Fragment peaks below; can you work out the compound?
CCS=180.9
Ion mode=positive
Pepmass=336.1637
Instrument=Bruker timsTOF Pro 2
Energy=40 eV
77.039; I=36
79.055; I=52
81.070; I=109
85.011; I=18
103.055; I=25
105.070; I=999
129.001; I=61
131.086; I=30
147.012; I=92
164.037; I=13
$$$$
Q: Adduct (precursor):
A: [M+H]+
Q: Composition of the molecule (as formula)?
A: C18H25NO3S
Q: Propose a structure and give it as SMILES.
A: c1(C)cccc(C2(CNC(=O)C3CCS(=O)(=O)C3)CCCC2)c1
